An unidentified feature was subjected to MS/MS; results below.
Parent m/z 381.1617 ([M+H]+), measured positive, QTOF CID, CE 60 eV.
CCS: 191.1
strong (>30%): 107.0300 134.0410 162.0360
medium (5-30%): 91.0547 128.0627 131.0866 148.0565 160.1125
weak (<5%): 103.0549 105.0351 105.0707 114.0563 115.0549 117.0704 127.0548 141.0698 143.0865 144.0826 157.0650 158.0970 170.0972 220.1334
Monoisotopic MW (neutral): 380.1536
What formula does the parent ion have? C22H22FN2O3+
Which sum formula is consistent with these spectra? C22H21FN2O3
Total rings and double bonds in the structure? 13
Identify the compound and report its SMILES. COC(=O)C1(c2ccccc2)CCN(C(=O)c2cc3c(F)cccc3[nH]2)CC1
